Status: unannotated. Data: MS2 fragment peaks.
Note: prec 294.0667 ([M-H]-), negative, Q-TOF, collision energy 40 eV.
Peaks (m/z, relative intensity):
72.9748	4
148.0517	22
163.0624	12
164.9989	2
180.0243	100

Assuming [M-H]-, what neutral mass results? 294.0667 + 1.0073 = 295.0740 Da.
Of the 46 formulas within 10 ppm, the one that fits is C11H13N5O3S (+0.2 ppm, RDBE 8).
My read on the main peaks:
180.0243 C7H6N3OS-, loss of C4H6N2O2
148.0517 C7H6N3O-, loss of C4H6N2O2S
72.9748 C2HOS-, loss of C9H11N5O2
Each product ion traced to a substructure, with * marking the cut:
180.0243 *Sc1nnc(-c2ccco2)n1C
148.0517 *c1nnc(-c2ccco2)n1C
72.9748 *SCC(*)=O
Conclusion: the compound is CNC(=O)NC(=O)CSc1nnc(-c2ccco2)n1C, formula C11H13N5O3S.
